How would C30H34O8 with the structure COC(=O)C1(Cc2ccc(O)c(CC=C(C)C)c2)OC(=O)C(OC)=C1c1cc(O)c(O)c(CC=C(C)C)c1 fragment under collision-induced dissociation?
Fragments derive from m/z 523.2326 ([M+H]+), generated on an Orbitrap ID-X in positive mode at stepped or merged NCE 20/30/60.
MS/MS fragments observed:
69.0696; 38 / 119.0488; 39 / 121.0645; 44 / 133.0647; 154 / 157.1012; 150 / 175.1120; 1000 / 347.1283; 61 / 361.0929; 100 / 379.1552; 42 / 391.1561; 42 / 407.1500; 36 / 415.1923; 44 / 467.1705; 34 / 523.2346; 34
